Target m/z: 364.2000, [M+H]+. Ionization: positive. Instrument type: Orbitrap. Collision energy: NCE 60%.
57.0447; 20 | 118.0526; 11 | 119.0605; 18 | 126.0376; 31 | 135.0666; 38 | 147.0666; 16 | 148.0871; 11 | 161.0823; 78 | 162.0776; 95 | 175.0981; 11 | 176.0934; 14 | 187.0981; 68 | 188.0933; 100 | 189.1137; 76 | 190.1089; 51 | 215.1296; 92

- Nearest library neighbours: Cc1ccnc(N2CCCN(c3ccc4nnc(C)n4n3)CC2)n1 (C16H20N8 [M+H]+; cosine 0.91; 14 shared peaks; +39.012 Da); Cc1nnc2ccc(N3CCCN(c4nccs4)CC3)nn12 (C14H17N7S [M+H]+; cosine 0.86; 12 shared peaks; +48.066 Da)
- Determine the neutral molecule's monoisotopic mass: 363.1920
- Which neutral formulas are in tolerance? C18H21N9 (+2.0 ppm), C10H22F5N9 (+2.5 ppm), C14H26FN5O5 (+2.6 ppm), C19H29ClF3N (-3.7 ppm); 18 CHNOPSFCl formulas within 5 ppm
- Which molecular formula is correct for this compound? C18H21N9
- SMILES: n12ccnc(N3CCCN(c4ccc5nnc(C)n5n4)CC3)c1cc(C)n2
